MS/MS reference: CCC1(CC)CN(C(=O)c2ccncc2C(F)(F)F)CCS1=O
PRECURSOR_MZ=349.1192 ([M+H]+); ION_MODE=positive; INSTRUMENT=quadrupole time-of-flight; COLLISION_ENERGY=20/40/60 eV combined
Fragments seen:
349.1198:973 321.1245:49 273.1212:65 174.0951:84 174.0530:53 174.0164:44 162.0525:66 161.0452:49 148.0374:999 147.0293:170 98.0968:103 77.0061:49
